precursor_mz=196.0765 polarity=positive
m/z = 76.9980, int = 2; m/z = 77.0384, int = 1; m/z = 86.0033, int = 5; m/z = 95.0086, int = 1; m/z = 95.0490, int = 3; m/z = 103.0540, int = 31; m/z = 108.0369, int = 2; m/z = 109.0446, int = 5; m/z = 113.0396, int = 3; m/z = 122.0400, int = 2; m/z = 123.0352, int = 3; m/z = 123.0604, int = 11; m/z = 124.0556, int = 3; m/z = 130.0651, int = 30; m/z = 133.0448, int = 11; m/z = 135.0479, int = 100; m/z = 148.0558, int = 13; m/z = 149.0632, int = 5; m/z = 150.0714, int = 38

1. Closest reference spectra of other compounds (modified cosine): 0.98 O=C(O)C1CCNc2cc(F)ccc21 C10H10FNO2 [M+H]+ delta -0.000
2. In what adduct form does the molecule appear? [M+H]+
3. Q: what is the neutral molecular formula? C10H10FNO2
4. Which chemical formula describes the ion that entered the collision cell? C10H11FNO2+
5. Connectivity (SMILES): C1c2cc(F)ccc2NCC1C(=O)O
6. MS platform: Orbitrap ID-X
7. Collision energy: NCE 60%
